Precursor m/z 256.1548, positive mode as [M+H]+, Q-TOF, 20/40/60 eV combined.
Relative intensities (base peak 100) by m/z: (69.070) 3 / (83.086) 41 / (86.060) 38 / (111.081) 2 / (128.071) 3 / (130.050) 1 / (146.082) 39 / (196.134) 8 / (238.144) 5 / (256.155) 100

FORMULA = C13H21NO4
SMILES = C=C(C)CC(C)C(=O)N1CCOCC1CC(=O)O
